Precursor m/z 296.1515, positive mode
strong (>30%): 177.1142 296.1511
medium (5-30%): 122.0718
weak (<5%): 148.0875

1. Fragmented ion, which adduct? [M+H]+
2. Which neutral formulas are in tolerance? C8H19ClFN9 (+2.1 ppm), C16H17N5O (+3.1 ppm), C15H22ClN3O (-3.1 ppm), C13H23F2NO2S (+8.4 ppm); 20 CHNOPSFCl formulas within 10 ppm
3. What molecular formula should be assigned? C16H17N5O
4. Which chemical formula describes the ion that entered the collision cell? C16H18N5O+
5. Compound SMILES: c1ccc2oc(CN3CCN(c4cnccn4)CC3)nc2c1
6. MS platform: Bruker timsTOF Pro 2
7. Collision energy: 20 eV
8. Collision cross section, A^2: 171.8
